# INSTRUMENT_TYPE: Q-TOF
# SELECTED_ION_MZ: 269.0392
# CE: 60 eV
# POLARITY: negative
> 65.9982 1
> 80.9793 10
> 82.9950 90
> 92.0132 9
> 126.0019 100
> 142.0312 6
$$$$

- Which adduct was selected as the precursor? [M-H]-
- Base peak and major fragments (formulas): 142.0312 C9H4NO-; 126.0019 C5H4NOS-; 82.9950 C4H3S-; 80.9793 C4HS-
- Which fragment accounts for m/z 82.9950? C4H3S-
- From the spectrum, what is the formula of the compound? C14H10N2O2S
- Groups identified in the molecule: amide; benzene ring; thiophene; alkyne
- Give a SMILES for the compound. C#Cc1cccc(NC(=O)c2ccc(C(N)=O)s2)c1
- Common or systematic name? N2-(3-ethynylphenyl)thiophene-2,5-dicarboxamide
